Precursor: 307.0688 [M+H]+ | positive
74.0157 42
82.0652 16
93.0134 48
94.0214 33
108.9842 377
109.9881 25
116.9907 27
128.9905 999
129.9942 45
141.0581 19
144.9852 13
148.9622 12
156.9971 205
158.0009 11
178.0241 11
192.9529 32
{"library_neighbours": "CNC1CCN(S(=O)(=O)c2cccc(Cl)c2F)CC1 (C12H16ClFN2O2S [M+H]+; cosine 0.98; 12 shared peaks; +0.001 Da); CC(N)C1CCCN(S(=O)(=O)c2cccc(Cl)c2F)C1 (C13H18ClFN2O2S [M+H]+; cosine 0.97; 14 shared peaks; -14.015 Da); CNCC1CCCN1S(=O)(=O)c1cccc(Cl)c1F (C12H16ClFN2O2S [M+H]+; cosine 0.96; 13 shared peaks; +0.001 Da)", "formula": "C12H16ClFN2O2S", "smiles": "CNC1CCCN(S(=O)(=O)c2cccc(Cl)c2F)C1", "instrument": "Bruker timsTOF Pro 2", "collision_energy": "60 eV", "ccs": "164.7"}
